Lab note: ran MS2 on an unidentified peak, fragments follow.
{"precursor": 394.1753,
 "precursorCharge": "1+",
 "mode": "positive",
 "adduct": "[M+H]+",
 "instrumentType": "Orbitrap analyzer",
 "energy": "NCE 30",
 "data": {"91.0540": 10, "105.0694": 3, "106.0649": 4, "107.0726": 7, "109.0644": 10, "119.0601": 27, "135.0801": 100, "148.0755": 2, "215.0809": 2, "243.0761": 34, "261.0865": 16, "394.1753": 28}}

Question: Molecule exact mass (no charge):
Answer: 393.1689
Question: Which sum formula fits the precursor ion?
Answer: C22H24N3O4+
Question: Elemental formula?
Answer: C22H23N3O4
Question: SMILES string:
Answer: COc1ccccc1CCNC(=O)c1nn(-c2ccccc2C)c(=O)cc1OC
